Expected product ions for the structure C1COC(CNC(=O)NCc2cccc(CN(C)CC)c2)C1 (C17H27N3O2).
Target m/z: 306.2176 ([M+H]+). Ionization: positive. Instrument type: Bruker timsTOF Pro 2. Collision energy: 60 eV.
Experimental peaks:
tall [> 30 %]: 77.0385 91.0543 103.0546 105.0700 120.0809 146.0608
medium [5–30 %]: 79.0542 80.0496 93.0701 117.0574 118.0656 119.0732
Ion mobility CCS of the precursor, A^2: 170.4
